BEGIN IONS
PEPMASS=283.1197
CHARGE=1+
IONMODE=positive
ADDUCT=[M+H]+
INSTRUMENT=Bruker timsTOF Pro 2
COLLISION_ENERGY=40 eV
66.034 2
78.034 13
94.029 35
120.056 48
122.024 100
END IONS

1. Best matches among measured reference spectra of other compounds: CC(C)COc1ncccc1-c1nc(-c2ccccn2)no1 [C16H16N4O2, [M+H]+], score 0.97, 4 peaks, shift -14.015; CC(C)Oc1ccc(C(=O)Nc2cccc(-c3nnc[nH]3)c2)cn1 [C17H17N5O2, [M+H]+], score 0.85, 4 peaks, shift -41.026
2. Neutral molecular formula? C15H14N4O2
3. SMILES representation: CC(C)Oc1ncccc1-c1nc(-c2ccccn2)no1
